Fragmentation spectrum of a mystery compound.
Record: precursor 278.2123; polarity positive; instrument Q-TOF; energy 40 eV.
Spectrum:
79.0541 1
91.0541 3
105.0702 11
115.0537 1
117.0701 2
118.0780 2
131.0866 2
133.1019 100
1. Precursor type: [M+H]+
2. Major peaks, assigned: 133.1019 C10H13+, 105.0702 C8H9+
3. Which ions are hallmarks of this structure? 91.0541 = benzyl/tropylium
4. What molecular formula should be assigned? C17H27NO2
5. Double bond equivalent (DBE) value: 5
6. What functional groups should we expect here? alcohol; secondary amine; benzene ring
7. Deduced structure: Cc1cc(C)c(CNCC2(CO)CCOCC2)c(C)c1
